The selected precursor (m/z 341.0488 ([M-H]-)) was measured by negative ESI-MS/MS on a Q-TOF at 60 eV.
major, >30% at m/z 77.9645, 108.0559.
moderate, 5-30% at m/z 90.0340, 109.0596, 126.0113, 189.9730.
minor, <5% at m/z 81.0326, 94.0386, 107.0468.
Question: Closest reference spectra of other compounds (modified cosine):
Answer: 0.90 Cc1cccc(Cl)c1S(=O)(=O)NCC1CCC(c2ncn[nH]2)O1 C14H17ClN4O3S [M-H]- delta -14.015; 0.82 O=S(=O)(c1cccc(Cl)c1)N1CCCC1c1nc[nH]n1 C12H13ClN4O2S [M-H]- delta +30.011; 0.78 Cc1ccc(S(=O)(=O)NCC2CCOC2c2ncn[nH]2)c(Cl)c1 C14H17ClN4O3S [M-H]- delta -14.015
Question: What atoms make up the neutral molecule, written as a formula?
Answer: C13H15ClN4O3S
Question: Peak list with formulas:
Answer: 189.9730 C6H5ClNO2S-, 108.0559 C5H6N3-, 77.9645 NO2S-
Question: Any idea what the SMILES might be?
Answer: O=S(=O)(NCC1CCC(c2ncn[nH]2)O1)c1ccccc1Cl
